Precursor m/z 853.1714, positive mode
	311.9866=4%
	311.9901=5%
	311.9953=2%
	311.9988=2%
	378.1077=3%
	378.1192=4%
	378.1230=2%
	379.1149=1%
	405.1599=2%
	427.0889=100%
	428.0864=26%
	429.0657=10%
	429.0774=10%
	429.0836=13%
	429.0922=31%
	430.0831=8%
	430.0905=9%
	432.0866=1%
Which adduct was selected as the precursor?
[2M+H]+
Formula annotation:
C19H20ClFN2O4S
Write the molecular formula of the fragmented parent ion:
C38H41Cl2F2N4O8S2+
Which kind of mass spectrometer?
Bruker timsTOF Pro 2
Collision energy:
40 eV
Collision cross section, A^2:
271.4
